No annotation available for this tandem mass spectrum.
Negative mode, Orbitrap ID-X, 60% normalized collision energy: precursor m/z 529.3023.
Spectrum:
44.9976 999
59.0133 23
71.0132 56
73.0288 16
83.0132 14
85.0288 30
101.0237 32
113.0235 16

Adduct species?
[M+HCOO]-
Proposed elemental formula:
C26H44O8
What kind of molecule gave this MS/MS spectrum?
Lipids and lipid-like molecules / Prenol lipids
What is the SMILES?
CC1(C(O)CO)C=C2CCC3C(C)(C)C(OC4OC(CO)C(O)C(O)C4O)CCC3(C)C2CC1
What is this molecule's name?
Darutoside
